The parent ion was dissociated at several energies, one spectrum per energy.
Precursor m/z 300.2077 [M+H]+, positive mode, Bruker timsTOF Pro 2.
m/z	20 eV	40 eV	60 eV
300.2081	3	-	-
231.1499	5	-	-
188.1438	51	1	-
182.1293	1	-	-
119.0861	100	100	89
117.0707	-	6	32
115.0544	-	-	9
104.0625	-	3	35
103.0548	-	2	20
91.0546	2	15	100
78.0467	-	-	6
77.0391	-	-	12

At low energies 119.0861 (C9H11+) dominates the spectrum; 91.0546 (C7H7+) does so at high energies.
Q: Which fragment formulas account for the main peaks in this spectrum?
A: 188.1438 C13H18N+; 119.0861 C9H11+; 117.0707 C9H9+; 104.0625 C8H8+; 103.0548 C8H7+; 91.0546 C7H7+; 77.0391 C6H5+
Q: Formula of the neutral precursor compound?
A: C18H25N3O
Q: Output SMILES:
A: CCc1ccc(CN(Cc2nnc(C(C)C)o2)C2CC2)cc1
